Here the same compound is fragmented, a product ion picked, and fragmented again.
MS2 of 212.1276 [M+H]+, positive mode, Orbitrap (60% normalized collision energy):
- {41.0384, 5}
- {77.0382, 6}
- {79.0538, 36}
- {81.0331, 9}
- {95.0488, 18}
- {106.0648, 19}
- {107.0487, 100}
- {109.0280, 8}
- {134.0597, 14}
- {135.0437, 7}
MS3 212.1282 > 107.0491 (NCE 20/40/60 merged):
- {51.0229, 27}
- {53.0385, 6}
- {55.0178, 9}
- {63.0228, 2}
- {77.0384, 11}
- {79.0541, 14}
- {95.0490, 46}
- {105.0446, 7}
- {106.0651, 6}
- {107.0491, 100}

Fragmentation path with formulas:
C11H18NO3+ -(C4H11NO2)-> C7H7O+
Q: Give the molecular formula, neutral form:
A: C11H17NO3
Q: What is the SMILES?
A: CC(C)NCC(O)c1ccc(O)c(O)c1
Q: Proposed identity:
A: Isoproterenol
